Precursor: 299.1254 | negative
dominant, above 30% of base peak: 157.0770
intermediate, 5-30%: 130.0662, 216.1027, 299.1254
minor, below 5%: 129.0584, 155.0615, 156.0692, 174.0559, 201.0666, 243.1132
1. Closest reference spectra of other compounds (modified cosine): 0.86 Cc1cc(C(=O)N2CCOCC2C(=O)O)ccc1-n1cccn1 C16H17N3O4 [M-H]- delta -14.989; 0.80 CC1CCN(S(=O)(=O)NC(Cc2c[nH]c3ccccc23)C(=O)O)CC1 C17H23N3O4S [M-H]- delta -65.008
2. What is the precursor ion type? [M-H]-
3. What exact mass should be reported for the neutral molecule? 300.1335
4. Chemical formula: C14H16N6O2
5. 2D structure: CC1=C(C(=O)OC(C)C)C(c2cccnc2)n2nnnc2N1
6. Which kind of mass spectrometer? Orbitrap ID-X, MSn scans merged into one pseudo-MS2
7. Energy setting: NCE 20/30/40/60 merged
